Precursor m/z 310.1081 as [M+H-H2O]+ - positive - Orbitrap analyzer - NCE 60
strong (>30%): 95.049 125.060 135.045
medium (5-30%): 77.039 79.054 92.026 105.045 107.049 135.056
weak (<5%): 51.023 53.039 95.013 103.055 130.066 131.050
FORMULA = C18H17NO5
SMILES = COc1cccc(C(=O)NCC(O)c2ccc(-c3ccco3)o2)c1
